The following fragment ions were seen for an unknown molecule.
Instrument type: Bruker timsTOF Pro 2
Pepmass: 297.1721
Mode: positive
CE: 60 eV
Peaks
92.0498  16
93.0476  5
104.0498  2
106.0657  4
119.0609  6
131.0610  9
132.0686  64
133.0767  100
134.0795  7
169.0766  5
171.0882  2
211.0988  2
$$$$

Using [M+H]+, the arithmetic 297.1721 - 1.0073 gives 296.1648 Da for M.
Taking C17H20N4O from the 20 candidates at 10 ppm (+3.8 ppm error, RDBE 10).
Top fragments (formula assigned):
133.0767 C8H9N2+, loss of C9H12N2O
132.0686 C8H8N2+, loss of C9H13N2O
131.0610 C8H7N2+, loss of C9H14N2O
119.0609 C7H7N2+, loss of C10H14N2O
92.0498 C6H6N+, loss of C11H15N3O
Explained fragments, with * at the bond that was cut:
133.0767 *C1CN(*)c2ccccc2N1
132.0686 *C1CN(*)c2ccccc2N1
131.0610 *C1CN(*)c2ccccc2N1
92.0498 *Nc1ccccc1*
Taken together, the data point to Cc1nccc(C(=O)N2CC(C(C)C)Nc3ccccc32)n1 (C17H20N4O).
